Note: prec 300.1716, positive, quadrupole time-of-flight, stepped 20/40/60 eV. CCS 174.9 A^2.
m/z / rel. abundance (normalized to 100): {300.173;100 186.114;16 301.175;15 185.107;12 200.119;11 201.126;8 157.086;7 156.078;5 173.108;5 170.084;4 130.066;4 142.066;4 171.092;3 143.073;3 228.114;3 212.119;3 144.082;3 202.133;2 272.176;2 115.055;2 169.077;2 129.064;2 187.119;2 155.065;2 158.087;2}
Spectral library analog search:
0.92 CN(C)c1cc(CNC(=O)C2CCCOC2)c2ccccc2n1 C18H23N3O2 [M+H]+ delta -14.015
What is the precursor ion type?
[M+H]+
Candidate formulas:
C17H21N3O2 (+3.2 ppm), C9H26ClN7S (-5.2 ppm), C14H25N3O2S (-8.1 ppm), C10H26FN5S2 (+9.9 ppm); 22 CHNOPSFCl formulas within 10 ppm
So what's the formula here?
C17H21N3O2
Main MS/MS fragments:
200.119 C12H14N3+, 186.114 C12H14N2+, 185.107 C12H13N2+, 173.108 C11H13N2+, 170.084 C11H10N2+
Resolved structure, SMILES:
CN(C)c1cc(CNC(=O)C2CCCO2)c2ccccc2n1
